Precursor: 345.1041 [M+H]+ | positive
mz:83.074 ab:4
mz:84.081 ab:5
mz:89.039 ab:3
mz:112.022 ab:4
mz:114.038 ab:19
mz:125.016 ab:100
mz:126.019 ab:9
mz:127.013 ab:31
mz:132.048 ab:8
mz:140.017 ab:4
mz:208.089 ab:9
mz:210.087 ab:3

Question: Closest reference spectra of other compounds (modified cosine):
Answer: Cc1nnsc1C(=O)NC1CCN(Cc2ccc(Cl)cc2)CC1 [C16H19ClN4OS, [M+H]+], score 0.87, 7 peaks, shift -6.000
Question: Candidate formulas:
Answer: C23H17ClO (+0.1 ppm), C15H21ClN2O3S (+2.0 ppm), C13H17FN4O4S (+4.0 ppm), C12H20F3N2O2PS (+9.6 ppm), C20H21ClOS (-9.7 ppm); 97 CHNOPSFCl formulas within 10 ppm
Question: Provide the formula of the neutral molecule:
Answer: C15H21ClN2O3S
Question: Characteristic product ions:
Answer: 84.081 = tetrahydropyridinium (piperidine type)
Question: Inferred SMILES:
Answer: CCNC(=O)C1CCCN(S(=O)(=O)Cc2ccccc2Cl)C1
Question: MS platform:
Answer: Bruker timsTOF Pro 2
Question: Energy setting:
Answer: 40 eV
Question: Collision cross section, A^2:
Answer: 173.0
